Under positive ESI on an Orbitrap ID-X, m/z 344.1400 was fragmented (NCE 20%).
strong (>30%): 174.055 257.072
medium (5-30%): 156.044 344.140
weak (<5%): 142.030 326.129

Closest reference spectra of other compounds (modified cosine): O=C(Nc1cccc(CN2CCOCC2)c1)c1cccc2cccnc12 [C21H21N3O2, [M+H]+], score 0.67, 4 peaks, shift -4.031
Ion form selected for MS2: [M+H]+
What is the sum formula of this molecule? C18H18FN3O3
What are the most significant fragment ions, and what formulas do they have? 257.072 C14H10FN2O2+; 174.055 C10H8NO2+; 156.044 C10H6NO+
Annotated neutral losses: C4H9NO (morpholine) to 257.072
Best-matching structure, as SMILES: N1(C(=O)c2cc(NC(=O)c3ccc(F)cn3)ccc2C)CCOCC1
